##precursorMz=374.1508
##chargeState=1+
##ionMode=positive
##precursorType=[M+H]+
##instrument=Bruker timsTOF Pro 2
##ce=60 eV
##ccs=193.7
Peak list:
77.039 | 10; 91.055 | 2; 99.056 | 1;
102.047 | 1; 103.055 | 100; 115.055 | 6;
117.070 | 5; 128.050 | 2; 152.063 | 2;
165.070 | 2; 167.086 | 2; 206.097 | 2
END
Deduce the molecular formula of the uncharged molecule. C22H19N3O3. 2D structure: c1c(NC(=O)CCc2nc(-c3ccccc3)c(-c3ccccc3)o2)noc1C.
